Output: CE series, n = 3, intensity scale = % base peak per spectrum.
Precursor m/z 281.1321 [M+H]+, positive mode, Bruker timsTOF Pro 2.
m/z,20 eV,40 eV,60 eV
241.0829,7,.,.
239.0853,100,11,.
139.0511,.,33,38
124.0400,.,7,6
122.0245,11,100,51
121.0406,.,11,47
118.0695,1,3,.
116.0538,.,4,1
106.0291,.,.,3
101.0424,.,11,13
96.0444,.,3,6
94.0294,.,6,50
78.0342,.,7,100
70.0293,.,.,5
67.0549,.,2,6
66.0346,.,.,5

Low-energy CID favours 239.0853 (C11H15N2O2S+), whereas high-energy CID favours 78.0342 (C5H4N+).
{"fragments": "239.0853 C11H15N2O2S+; 139.0511 C6H7N2O2+; 122.0245 C6H4NO2+; 121.0406 C6H5N2O+; 101.0424 C5H9S+; 94.0294 C5H4NO+; 78.0342 C5H4N+", "formula": "C14H20N2O2S", "smiles": "CC(C)Oc1ccc(C(=O)NC2CCSCC2)cn1"}
